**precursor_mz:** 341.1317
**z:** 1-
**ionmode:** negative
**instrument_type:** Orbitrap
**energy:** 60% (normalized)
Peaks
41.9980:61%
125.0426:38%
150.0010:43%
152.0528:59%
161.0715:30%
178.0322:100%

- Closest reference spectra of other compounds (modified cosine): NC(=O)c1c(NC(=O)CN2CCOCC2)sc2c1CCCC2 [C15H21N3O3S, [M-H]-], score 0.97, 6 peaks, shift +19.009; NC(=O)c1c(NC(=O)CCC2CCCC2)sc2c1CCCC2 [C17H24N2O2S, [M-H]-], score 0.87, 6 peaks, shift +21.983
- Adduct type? [M-H]-
- What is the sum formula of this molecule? C19H22N2O2S
- Precursor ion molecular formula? C19H21N2O2S-
- Are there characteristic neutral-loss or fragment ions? 41.9980 = cyanate
- Structural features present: amide; benzene ring; thiophene
- Assigned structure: CCC(C(=O)Nc1sc2c(c1C(N)=O)CCCC2)c1ccccc1
